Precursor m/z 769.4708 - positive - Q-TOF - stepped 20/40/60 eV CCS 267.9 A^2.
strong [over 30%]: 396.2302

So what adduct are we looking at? [2M+Na]+
What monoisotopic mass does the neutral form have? 373.2399
Deduce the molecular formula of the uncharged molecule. C18H35N3O3S
